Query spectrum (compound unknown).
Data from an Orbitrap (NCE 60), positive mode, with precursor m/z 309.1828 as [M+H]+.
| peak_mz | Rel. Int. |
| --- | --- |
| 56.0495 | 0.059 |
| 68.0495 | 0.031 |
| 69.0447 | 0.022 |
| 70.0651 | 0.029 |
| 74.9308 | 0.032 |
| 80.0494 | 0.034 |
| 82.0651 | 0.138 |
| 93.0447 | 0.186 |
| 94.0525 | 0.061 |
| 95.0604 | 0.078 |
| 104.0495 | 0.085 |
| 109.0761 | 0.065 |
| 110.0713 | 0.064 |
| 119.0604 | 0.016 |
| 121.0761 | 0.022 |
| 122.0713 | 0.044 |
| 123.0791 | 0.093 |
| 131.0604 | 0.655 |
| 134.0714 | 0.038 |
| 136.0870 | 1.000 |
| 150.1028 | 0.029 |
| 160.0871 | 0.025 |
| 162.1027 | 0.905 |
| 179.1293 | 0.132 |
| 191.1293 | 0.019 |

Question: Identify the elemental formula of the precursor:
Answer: C17H21N6+
Question: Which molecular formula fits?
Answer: C17H20N6
Question: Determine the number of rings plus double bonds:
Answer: 11
Question: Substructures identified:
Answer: tertiary amine; benzene ring; piperazine; imidazole; pyrimidine
Question: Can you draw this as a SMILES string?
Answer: Cc1nccc(N2CCN(Cc3nc4ccccc4[nH]3)CC2)n1
